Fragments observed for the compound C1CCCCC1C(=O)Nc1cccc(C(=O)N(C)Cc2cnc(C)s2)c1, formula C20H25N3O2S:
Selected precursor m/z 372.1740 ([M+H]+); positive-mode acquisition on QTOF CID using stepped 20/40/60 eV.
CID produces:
70.996: 93 | 83.086: 124 [C6H11+] | 92.050: 38 [C6H6N+] | 106.066: 51 [C7H8N+] | 112.022: 885 [C5H6NS+]
120.045: 82 [C7H6NO+] | 163.087: 30 [C9H11N2O+] | 230.118: 999 [C14H16NO2+] | 261.160: 104 [C15H21N2O2+] | 262.101: 450 [C13H16N3OS+]
273.161: 73 [C16H21N2O2+] | 372.175: 596 [C20H26N3O2S+]
